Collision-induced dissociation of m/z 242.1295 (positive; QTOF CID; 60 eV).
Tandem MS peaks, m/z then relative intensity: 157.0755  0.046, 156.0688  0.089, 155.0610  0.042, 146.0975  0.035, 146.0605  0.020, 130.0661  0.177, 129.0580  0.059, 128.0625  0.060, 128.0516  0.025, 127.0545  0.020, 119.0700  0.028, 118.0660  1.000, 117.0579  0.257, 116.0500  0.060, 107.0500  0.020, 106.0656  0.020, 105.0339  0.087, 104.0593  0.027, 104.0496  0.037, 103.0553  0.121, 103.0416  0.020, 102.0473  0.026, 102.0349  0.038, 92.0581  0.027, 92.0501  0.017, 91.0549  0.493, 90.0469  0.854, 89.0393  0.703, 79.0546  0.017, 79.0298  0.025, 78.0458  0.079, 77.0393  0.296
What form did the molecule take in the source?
[M+H]+
Molecular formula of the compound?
C14H15N3O
Proposed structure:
O=C(c1ccc(Cn2cccn2)cc1)N1CCC1
